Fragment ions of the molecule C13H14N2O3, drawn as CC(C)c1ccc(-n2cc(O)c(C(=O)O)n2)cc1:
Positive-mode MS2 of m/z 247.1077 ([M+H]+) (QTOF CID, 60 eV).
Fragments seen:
Mass: 77.0388; 78.0470; 91.0542; 103.0551; 104.0618; 105.0691; 115.0546; 130.0659
Intensity: 42; 36; 100; 38; 48; 8; 9; 11
ion: C6H5+; C6H6+; C7H7+; C8H7+; C8H8+; C8H9+; -; -
